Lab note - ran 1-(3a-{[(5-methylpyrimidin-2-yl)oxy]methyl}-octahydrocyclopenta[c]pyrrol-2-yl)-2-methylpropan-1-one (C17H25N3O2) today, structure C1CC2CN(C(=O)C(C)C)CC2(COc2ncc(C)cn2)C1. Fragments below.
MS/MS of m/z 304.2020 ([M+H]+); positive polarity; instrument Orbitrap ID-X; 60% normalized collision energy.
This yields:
mz,intensity,formula
43.0541,4,C3H7+
79.0538,5,C6H7+
95.0851,6,C7H11+
107.0851,6,C8H11+
111.0549,22,C5H7N2O+
124.1116,100,C8H14N+
